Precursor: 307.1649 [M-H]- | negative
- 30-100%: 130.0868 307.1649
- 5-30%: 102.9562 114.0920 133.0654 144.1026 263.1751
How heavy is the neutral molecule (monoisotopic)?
308.1736
Which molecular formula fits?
C16H24N2O4
What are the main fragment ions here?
263.1751 C15H23N2O2-; 144.1026 C7H14NO2-; 133.0654 C9H9O-; 130.0868 C6H12NO2-; 114.0920 C6H12NO-
Name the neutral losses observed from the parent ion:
CO2 (carbon dioxide) to 263.1751
Sum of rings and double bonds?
6
Origin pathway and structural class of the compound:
Amino acids and Peptides; Small peptides; Dipeptides
Which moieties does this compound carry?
carboxylic acid, amide, alcohol, primary amine, benzene ring
Give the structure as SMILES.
CC(C)CC(NC(=O)C(O)C(N)Cc1ccccc1)C(=O)O
What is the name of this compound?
Bestatin
Which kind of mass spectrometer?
Orbitrap ID-X
Energy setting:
stepped or merged NCE 20/30/60
